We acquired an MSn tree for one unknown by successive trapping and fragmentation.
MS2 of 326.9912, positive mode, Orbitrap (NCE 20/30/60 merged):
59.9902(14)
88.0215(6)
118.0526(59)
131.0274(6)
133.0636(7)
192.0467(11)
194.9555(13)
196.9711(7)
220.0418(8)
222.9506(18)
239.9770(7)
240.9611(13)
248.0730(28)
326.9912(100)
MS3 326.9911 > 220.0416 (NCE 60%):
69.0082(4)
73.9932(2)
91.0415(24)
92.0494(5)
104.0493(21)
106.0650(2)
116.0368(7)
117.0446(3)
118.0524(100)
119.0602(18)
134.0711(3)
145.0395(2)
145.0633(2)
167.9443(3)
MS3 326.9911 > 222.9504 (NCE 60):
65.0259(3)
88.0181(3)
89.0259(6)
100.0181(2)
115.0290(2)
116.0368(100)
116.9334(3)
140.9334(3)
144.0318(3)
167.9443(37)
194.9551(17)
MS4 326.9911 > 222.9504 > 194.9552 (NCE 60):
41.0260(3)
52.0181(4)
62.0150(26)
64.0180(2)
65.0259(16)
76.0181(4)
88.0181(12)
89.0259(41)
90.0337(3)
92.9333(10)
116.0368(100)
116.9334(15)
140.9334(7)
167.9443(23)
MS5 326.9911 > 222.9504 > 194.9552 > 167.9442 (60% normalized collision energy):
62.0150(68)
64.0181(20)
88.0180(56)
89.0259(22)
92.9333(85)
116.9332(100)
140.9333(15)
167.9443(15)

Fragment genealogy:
C11H12BrN4OS+ -(C2H4Br)-> C9H8N4OS+
Q: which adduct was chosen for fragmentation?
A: [M+H]+
Q: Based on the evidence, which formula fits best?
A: C11H11BrN4OS
Q: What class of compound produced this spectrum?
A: Organosulfur compounds > Thioethers > Aryl thioethers
Q: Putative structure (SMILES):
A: CCSc1nc(=O)c(-c2cc(Br)ccc2N)n[nH]1
